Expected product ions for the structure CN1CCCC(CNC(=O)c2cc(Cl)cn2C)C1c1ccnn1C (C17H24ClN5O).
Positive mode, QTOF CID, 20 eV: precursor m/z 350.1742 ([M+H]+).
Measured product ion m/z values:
110.0968:62[C7H12N+] 142.0060:44[C6H5ClNO+] 149.1082:6[C9H13N2+] 180.1501:67[C10H18N3+] 192.1502:64[C11H18N3+] 204.1134:11[C11H14N3O+] 235.1558:10[C12H19N4O+] 268.1215:15[C13H19ClN3O+] 319.1325:84[C16H20ClN4O+] 350.1750:100[C17H25ClN5O+]
